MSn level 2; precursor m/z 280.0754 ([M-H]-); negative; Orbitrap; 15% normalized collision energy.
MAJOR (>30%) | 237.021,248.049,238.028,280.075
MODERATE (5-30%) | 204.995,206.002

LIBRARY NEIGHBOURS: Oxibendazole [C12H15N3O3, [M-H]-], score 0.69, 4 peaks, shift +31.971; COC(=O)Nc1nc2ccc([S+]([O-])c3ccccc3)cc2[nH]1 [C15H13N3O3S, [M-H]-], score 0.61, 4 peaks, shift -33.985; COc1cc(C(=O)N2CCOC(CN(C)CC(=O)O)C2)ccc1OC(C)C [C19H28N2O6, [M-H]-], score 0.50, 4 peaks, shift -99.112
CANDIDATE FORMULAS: C7H16ClN7OS (+0.4 ppm), C7H15F4N3O2S (+2.0 ppm), C12H15N3O3S (-2.6 ppm), C10H9F2N7O (-3.5 ppm), C12H18ClF2NS (+3.6 ppm); 16 CHNOPSFCl formulas within 5 ppm
FORMULA: C12H15N3O3S
FRAGMENTS: 248.049 C11H10N3O2S-; 238.028 C9H8N3O3S-; 237.021 C9H7N3O3S-; 206.002 C8H4N3O2S-; 204.995 C8H3N3O2S-
CLASS: Organoheterocyclic compounds > Benzimidazoles
SMILES: CCC[S+]([O-])c1ccc2nc(NC(=O)OC)[nH]c2c1
NAME: Ricobendazole
